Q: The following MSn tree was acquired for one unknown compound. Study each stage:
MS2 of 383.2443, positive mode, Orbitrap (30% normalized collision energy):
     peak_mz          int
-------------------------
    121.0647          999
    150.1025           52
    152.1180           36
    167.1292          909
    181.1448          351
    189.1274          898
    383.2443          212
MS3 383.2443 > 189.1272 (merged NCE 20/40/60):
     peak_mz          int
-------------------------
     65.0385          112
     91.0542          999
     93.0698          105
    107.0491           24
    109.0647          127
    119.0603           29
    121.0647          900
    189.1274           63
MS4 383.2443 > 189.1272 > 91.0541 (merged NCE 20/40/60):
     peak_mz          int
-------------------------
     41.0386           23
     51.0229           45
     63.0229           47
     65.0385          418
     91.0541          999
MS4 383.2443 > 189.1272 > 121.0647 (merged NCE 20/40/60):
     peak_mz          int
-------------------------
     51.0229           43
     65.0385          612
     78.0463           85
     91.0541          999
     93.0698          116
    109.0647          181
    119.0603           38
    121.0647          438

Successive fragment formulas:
C22H31N4O2+ -(C9H14N4O)-> C13H17O+ -(C6H10O)-> C7H7+
C22H31N4O2+ -(C9H14N4O)-> C13H17O+ -(C5H8)-> C8H9O+
Q: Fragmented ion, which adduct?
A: [M+H]+
Q: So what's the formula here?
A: C22H30N4O2
Q: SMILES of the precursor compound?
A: COc1ccccc1C1(C(=O)NCc2nnc3n2CCCCC3)CCCCC1
